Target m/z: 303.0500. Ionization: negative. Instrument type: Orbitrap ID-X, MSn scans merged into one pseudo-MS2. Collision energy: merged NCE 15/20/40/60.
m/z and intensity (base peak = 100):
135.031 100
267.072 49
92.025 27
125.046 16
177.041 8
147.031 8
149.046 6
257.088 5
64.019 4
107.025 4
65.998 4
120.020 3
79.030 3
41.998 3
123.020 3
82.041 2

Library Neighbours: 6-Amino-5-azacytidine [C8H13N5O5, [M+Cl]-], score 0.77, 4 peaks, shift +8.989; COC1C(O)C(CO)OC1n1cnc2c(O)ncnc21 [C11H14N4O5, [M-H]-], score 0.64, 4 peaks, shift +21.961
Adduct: [M+Cl]-
Formula: C10H12N4O5
Fragments: 267.072 C10H11N4O5-; 177.041 C7H5N4O2-; 149.046 C6H5N4O-; 147.031 C6H3N4O-; 135.031 C5H3N4O-
Groups: alcohol; pyrazole; pyrimidine
Smiles: OCC1OC(n2ncc3c(O)ncnc32)C(O)C1O
